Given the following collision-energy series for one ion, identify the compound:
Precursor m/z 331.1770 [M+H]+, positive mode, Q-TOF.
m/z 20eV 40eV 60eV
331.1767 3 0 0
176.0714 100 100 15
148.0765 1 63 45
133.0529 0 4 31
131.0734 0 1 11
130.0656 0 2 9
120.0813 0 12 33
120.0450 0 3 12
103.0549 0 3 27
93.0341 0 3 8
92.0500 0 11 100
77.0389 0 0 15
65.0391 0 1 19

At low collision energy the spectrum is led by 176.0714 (C10H10NO2+); at high energy, 92.0500 (C6H6N+) takes over.
Formula	C17H22N4O3
Smiles	CCC(=O)Nc1cccc(C(=O)NC(c2nc(C)no2)C(C)C)c1
